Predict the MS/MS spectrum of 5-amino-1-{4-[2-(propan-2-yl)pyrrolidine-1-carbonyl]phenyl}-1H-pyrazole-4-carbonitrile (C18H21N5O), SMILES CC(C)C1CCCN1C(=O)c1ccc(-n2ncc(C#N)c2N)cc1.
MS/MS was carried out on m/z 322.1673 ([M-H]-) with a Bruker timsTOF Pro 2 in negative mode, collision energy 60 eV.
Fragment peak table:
peak_mz <- c(64.007, 65.015, 90.010, 116.039, 182.059)
y <- c(6, 3, 100, 10, 6)
ann <- c("C3N2-", "C3HN2-", "C4N3-", NA, NA)
CCS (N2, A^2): 185.6
